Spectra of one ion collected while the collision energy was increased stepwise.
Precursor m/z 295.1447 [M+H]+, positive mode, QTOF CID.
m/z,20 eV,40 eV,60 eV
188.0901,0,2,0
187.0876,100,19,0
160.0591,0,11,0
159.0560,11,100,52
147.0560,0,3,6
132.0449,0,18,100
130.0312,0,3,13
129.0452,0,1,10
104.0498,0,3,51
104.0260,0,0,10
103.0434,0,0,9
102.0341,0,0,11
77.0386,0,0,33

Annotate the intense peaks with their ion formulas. 187.0876 C11H11N2O+, 159.0560 C9H7N2O+, 130.0312 C8H4NO+, 129.0452 C8H5N2+, 77.0386 C6H5+. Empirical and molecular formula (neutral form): C18H18N2O2. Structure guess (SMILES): c1nn(CCCOc2cccc(C)c2)c(=O)c2ccccc12.
